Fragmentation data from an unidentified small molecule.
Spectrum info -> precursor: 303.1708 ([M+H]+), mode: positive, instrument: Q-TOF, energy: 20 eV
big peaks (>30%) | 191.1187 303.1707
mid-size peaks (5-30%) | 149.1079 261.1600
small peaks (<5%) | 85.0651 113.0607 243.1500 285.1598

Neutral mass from [M+H]+: 303.1708 - 1.0073 = 302.1635 Da.
There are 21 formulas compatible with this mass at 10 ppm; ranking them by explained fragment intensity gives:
C17H22N2O3 +1.6 ppm, 100%
C11H23N6O2P +5.0 ppm, 100%
C10H19FN8O2 +6.7 ppm, 100%
C10H22N8OS -0.7 ppm, 97%
C8H24FN6O3P +1.2 ppm, 97%
Equal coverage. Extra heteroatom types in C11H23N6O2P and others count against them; C17H22N2O3 stands (+1.6 ppm, RDBE 8).
Working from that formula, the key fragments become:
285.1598 C17H21N2O2+, loss of water (H2O)
261.1600 C15H21N2O2+, loss of ketene (C2H2O)
243.1500 C15H19N2O+, loss of C2H4O2
191.1187 C11H15N2O+, loss of C6H8O2
149.1079 C9H13N2+, loss of C8H10O3
113.0607 C6H9O2+, loss of C11H14N2O
85.0651 C5H9O+, loss of C12H14N2O2
Structural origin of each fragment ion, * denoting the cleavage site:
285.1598 *CCCC(C*)C(=O)N1CCCN(C(C)=O)c2ccccc21
261.1600 *N1CCCN(C(=O)C2CCCOC2)c2ccccc21
191.1187 *N1CCCN(C(C)=O)c2ccccc21
149.1079 *N1CCCN(*)c2ccccc21
ID: C(C)(=O)N1CCCN(C(=O)C2CCCOC2)c2ccccc21  FORMULA: C17H22N2O3
A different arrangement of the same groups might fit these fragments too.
